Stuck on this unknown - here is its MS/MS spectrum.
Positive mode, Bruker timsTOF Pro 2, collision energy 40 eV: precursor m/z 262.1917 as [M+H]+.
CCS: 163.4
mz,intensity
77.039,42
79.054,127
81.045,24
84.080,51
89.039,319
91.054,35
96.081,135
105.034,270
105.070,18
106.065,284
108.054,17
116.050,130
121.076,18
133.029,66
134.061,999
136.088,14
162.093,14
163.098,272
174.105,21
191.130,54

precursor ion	C15H24N3O+
fragments	163.098 C10H13NO+; 134.061 C8H8NO+; 106.065 C7H8N+; 105.034 C7H5O+; 89.039 C7H5+
diagnostic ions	105.034 = benzoyl, 91.054 = benzyl/tropylium, 77.039 = phenyl
formula	C15H23N3O
smiles	CN1CCC(CN(C)C(=O)c2ccc(CN)cc2)C1
